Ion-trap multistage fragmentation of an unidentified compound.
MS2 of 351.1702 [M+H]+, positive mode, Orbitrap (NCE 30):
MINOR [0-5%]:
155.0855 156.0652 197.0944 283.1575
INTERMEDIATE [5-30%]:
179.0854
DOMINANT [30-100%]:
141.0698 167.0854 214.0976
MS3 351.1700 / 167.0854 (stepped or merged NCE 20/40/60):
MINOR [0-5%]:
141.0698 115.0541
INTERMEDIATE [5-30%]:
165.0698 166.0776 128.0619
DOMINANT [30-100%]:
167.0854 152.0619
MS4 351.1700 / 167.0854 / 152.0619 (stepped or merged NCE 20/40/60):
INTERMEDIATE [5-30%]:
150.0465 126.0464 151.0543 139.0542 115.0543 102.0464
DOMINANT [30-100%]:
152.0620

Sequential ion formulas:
C21H23N2O3+, minus C8H12N2O3 gives C13H11+, minus CH3 gives C12H8+
Q: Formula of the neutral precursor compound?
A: C21H22N2O3
Q: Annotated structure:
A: CC(C)c1cc(C(=O)N2CC(OCc3cccc4ccccc34)C2)no1
